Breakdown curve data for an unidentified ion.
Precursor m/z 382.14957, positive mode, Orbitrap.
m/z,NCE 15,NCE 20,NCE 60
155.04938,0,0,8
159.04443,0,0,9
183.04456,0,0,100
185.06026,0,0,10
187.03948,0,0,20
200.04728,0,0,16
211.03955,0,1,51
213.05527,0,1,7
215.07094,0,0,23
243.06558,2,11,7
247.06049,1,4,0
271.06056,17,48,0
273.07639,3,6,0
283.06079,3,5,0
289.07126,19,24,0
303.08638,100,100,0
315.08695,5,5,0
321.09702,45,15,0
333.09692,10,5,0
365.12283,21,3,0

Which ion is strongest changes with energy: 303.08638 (C16H15O6+) at the low end, 183.04456 (C12H7O2+) at the high end.
Question: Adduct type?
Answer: [M+NH4]+
Question: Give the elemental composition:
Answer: C18H20O8
Question: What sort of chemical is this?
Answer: Indanones
Question: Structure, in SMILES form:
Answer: COC(=O)CC1CC2(C(=O)c3c(O)cccc3C2(O)C(=O)OC)C(C)O1
